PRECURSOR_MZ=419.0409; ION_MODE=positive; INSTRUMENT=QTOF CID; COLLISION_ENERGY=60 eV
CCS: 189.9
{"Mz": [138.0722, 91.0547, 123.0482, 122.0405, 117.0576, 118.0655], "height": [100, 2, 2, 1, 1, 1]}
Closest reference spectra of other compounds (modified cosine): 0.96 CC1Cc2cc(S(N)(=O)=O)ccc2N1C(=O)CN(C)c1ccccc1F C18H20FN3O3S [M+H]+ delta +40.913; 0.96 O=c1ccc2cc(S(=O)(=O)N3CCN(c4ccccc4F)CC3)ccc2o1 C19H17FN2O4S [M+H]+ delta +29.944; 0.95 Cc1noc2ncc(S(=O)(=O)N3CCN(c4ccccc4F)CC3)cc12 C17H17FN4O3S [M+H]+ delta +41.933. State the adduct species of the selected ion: [M+H]+. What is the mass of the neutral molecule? 418.0321. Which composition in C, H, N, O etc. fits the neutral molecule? C17H17Cl2FN2O3S. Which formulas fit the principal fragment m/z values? 138.0722 C8H9FN+. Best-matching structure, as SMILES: c1cccc(N2CCN(S(=O)(=O)c3ccc(Cl)c(Cl)c3OC)CC2)c1F.
